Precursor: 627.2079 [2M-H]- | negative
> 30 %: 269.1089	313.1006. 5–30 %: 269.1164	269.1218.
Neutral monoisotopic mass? 314.1078. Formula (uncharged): C14H16F2N2O4. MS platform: Bruker timsTOF Pro 2. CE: 40 eV. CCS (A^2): 231.9.
